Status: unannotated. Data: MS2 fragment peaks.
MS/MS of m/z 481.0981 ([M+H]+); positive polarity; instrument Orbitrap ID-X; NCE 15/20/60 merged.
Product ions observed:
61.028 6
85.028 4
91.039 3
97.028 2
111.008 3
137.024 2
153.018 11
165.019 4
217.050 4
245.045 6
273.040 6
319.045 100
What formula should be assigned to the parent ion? C21H21O13+
Fragment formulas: 319.045 C15H11O8+, 273.040 C14H9O6+, 165.019 C8H5O4+, 153.018 C7H5O4+, 91.039 C3H7O3+, 85.028 C4H5O2+, 61.028 C2H5O2+
Which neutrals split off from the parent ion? C6H10O5 (an anhydrohexose) to 319.045
Anyone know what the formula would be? C21H20O13
Contained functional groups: phenol, alcohol, glycoside, benzene ring
Proper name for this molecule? myricetin-3-O-hexoside
Translate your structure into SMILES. O=c1c(OC2OC(CO)C(O)C(O)C2O)c(-c2cc(O)c(O)c(O)c2)oc2cc(O)cc(O)c12
Organisms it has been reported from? Betula pubescens, Betula pendula, Vitis vinifera, among others
